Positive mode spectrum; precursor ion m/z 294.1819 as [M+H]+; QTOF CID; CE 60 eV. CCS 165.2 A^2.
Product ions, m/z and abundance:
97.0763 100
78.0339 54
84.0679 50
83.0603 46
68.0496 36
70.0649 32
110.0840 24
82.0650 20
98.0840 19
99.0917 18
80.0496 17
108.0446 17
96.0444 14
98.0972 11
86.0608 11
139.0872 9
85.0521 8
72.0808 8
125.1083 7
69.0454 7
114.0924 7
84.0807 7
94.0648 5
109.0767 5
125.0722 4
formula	C15H23N3O3
groups	amide, alcohol, tertiary amine, pyridine, piperazine
smiles	CCC(O)CN1CCN(C(=O)COc2cccnc2)CC1
